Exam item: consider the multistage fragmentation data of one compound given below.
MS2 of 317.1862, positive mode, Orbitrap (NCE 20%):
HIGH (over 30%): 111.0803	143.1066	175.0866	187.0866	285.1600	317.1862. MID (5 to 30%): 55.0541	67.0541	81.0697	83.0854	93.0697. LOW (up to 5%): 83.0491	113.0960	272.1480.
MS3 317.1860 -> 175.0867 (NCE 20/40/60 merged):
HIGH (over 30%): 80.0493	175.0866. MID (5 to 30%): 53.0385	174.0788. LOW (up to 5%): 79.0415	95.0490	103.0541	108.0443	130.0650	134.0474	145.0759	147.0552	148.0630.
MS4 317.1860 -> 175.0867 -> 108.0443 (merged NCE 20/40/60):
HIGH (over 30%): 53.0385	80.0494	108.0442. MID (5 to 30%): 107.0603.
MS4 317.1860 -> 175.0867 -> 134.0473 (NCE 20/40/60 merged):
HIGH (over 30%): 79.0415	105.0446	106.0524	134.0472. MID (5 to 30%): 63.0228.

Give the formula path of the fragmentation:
C18H25N2O3+ -(C8H14O2)-> C10H11N2O+ -(C3H5)-> C7H6N2O+
ADDUCT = [M+H]+
FORMULA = C18H24N2O3
SMILES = COCC(Nc1ccc2nc(C3CC3)oc2c1)C1CCOCC1
